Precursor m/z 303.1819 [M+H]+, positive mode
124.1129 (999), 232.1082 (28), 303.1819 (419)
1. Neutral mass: 302.1743
2. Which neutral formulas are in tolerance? C16H22N4O2 (+1.2 ppm), C9H19FN10O (+6.3 ppm), C14H21F3N4 (+9.2 ppm); 15 CHNOPSFCl formulas within 10 ppm
3. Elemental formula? C16H22N4O2
4. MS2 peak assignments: 124.1129 C8H14N+
5. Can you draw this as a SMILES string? O=C(NCC(=O)Nc1cccnc1)C(C1CC1)N1CCCC1
6. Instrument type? Bruker timsTOF Pro 2
7. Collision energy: 20 eV
8. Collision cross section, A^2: 179.4
